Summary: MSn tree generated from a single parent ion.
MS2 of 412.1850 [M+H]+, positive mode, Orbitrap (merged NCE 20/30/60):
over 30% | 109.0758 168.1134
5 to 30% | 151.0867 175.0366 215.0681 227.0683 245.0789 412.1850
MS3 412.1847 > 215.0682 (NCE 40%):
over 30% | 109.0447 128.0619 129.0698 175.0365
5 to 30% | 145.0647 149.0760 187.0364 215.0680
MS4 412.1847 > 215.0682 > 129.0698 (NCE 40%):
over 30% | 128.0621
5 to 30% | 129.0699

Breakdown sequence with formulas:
C20H25F3N3O3+ -(C9H15N3O2)-> C11H10F3O+ -(CHF3O)-> C10H9+
FORMULA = C20H24F3N3O3
SMILES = Cc1c(CCC(=O)NC2(c3cccc(OC(F)(F)F)c3)CCOCC2)cnn1C
